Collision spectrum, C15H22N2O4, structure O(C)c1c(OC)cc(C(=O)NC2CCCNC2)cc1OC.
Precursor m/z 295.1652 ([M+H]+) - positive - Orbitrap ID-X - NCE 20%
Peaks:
m/z:295.166, h:912, ion:C15H23N2O4+
m/z:278.139, h:20, ion:C15H20NO4+
m/z:195.065, h:999, ion:C10H11O4+
m/z:84.081, h:275, ion:C5H10N+
